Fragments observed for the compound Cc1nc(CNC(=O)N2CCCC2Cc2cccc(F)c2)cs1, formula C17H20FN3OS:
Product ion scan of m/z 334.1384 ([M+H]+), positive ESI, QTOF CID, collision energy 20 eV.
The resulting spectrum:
abundant (>30%)	180.119 [C11H15FN+], 155.028 [C6H7N2OS+], 334.139 [C17H21FN3OS+], 206.098 [C12H13FNO+]
less abundant (5-30%)	112.022
Collision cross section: 169.7
